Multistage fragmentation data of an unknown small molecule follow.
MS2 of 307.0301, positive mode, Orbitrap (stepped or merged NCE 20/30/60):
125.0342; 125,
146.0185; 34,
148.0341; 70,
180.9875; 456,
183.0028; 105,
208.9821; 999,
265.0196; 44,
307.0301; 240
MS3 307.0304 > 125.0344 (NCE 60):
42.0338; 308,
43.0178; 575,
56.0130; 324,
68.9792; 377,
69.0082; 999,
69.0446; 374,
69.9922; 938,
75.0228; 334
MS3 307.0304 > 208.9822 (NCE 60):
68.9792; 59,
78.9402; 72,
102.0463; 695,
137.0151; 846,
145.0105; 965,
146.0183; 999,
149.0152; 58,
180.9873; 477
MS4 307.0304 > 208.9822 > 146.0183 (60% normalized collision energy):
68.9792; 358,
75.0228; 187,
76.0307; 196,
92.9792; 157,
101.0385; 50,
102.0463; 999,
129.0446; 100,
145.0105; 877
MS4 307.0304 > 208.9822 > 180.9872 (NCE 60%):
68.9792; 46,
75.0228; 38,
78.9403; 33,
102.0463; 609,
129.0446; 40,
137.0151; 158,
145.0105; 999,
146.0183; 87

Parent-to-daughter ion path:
C14H12ClN2O2S+ -(C9H7ClS)-> C5H5N2O2+
C14H12ClN2O2S+ -(C4H6N2O)-> C10H6ClOS+ -(CClO)-> C9H6S+
C14H12ClN2O2S+ -(C4H6N2O)-> C10H6ClOS+ -(CO)-> C9H6ClS+
Adduct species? [M+H]+. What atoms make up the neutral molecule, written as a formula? C14H11ClN2O2S. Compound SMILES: Cc1ccc2c(Cl)c(C(=O)Nc3cc(C)on3)sc2c1.
